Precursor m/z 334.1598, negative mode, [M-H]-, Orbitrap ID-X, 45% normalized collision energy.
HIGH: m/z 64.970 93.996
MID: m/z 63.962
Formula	C17H25N3O2S
Fragments	93.996 CH4NO2S-, 64.970 HO2S-, 63.962 O2S-
Rdbe	7
Class	Organoheterocyclic compounds > Indoles and derivatives > Indoles
Smiles	[nH]1cc(C2CCN(C)CC2)c2cc(CCS(=O)(=O)NC)ccc12
Name	naratriptan
